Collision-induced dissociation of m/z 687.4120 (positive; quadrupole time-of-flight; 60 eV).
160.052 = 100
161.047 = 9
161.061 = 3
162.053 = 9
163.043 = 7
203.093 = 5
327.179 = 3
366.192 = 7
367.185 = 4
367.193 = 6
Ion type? [2M+H]+
Monoisotopic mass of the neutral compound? 343.2008
Candidate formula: C18H25N5O2
State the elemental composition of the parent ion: C36H51N10O4+
Identify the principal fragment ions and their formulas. 203.093 C10H11N4O+; 160.052 C8H6N3O+
Predicted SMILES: Cn1nnc2cc(C(=O)N(CCC3CCCCC3)CC(N)=O)ccc21
What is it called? 2-[N-(2-cyclohexylethyl)-1-(1-methyl-1H-1,2,3-benzotriazol-5-yl)formamido]acetamide
